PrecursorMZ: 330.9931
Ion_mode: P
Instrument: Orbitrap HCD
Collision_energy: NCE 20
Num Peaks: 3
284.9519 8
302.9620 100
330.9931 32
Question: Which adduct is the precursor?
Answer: [M+H]+
Question: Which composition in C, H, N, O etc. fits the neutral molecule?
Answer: C11H11IN2O2
Question: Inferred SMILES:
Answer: CCOC(=O)c1nc2ccc(C)cn2c1I
